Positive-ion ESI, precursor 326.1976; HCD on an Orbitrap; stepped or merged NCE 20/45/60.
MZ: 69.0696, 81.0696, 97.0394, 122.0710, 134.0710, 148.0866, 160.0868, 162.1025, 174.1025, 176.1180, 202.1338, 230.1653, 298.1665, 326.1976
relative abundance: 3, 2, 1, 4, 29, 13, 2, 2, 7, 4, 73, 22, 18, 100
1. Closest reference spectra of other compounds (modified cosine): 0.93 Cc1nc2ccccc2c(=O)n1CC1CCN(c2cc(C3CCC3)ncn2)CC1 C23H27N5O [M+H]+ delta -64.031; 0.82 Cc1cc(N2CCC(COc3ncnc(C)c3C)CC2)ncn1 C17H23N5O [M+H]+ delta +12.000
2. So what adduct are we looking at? [M+H]+
3. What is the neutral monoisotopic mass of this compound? 325.1903
4. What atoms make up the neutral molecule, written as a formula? C18H23N5O
5. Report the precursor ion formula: C18H24N5O+
6. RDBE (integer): 10
7. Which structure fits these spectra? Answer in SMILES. c1cnc(OCC2CCN(c3cc(C4CCC4)ncn3)CC2)cn1
